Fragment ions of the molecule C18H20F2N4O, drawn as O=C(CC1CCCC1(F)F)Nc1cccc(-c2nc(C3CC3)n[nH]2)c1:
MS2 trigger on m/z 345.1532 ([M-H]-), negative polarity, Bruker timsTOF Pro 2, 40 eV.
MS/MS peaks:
| # | mz | rel. int. |
| --- | --- | --- |
| 1 | 225.079 | 1.00 |
| 2 | 199.099 | 0.64 |
| 3 | 305.142 | 0.37 |
| 4 | 277.146 | 0.18 |
| 5 | 325.148 | 0.16 |
| 6 | 275.130 | 0.12 |
| 7 | 277.110 | 0.09 |
| 8 | 198.091 | 0.06 |
